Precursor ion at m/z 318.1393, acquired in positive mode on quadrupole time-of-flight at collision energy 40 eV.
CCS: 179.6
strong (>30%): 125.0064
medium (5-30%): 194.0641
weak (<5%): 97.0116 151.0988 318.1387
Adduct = [M+H]+
Neutral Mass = 317.1310
Candidate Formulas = C12H20FN5O2S (-0.5 ppm), C13H26Cl2FNO2 (-1.4 ppm), C15H19N5OS (+3.1 ppm), C12H17F2N5O3 (+6.6 ppm), C14H18F3N3O2 (-9.7 ppm); 39 CHNOPSFCl formulas within 10 ppm
Formula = C15H19N5OS
Fragments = 194.0641 C10H12NOS+, 151.0988 C7H11N4+, 125.0064 C6H5OS+
Rdbe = 9
Smiles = Cc1cc(N2CCN(C(=O)c3ccc(C)s3)CC2)nc(N)n1
